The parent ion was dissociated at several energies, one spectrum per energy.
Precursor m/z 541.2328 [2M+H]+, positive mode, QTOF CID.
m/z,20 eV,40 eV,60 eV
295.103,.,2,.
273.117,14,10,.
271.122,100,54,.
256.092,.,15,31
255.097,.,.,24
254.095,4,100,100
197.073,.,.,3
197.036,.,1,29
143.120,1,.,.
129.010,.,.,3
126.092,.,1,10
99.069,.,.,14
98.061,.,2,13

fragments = 254.095 C13H17ClNO2+; 197.036 C10H10ClO2+; 98.061 C5H8NO+
formula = C13H19ClN2O2
smiles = NCCCNC(=O)CCCOc1ccccc1Cl
